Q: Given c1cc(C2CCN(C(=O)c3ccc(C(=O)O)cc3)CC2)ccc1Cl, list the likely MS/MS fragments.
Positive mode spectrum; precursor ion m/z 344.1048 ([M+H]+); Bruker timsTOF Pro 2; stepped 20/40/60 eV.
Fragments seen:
344.107	100
149.025	96
144.094	2
129.070	4
125.016	7
121.029	23
93.034	3
65.039	3
